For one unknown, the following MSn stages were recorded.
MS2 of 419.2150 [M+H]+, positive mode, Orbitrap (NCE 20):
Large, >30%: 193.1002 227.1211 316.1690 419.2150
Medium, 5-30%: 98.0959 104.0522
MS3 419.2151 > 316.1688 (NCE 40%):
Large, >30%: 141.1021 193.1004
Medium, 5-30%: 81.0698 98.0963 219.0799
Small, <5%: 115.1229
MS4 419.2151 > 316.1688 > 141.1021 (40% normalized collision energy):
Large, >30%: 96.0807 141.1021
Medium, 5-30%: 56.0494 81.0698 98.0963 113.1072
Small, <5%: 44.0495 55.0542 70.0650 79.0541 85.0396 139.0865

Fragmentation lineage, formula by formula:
C18H35N4O3S2+ -(C4H9NS)-> C14H26N3O3S+ -(C7H13NO2S)-> C7H13N2O+
{"formula": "C18H34N4O3S2", "smiles": "CS(=O)(=O)NCC1CCCCN1C(=O)NCC1(N2CCSCC2)CCCC1"}
